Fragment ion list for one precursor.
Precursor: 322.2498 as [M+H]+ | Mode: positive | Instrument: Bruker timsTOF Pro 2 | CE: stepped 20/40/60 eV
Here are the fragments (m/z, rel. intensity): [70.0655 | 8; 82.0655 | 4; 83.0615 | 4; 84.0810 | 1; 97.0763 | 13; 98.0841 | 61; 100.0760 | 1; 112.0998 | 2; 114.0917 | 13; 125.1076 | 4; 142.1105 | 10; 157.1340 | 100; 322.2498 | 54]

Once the [M+H]+ adduct is accounted for, M = 322.2498 - 1.0073 = 321.2425 Da.
Q: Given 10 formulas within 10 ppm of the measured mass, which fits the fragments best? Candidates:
C11H31N9S +0.7 ppm, 42%
C15H32FN3O3 -0.8 ppm, 88%
C18H31N3O2 +2.8 ppm, 98%
C11H28FN9O +7.6 ppm, 98%
C15H35N3O2S -7.7 ppm, 88%
Tied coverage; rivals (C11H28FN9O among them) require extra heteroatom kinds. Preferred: C18H31N3O2, +2.8 ppm, RDBE 5.
Interpretation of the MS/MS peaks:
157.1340 C8H17N2O+, loss of C10H15NO
142.1105 C7H14N2O+, loss of C11H18NO
125.1076 C7H13N2+, loss of C11H19NO2
114.0917 C6H12NO+, loss of C12H20N2O
98.0841 C5H10N2+, loss of C13H22NO2
97.0763 C5H9N2+, loss of C13H23NO2
83.0615 C4H7N2+, loss of C14H25NO2
82.0655 C5H8N+, loss of C13H24N2O2
70.0655 C4H8N+, loss of C14H24N2O2
Fragments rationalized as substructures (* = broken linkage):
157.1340 *CN1CCN(CCOC)CC1
142.1105 *N1CCN(CCOC)CC1
125.1076 *CCN1CCN(C*)CC1
83.0615 *N1CCN(*)CC1
The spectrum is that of N-(cyclohex-1-en-1-yl)-N-cyclopropyl-2-[4-(2-methoxyethyl)piperazin-1-yl]acetamide, C18H31N3O2, SMILES COCCN1CCN(CC(=O)N(C2=CCCCC2)C2CC2)CC1.
